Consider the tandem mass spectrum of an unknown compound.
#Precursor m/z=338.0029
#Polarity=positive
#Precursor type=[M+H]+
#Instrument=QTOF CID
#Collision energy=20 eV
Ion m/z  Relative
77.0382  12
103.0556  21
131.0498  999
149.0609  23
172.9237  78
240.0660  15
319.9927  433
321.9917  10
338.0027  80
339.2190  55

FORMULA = C14H12BrNO4
SMILES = O=C(O)c1ccc(CCNC(=O)c2ccc(Br)o2)cc1
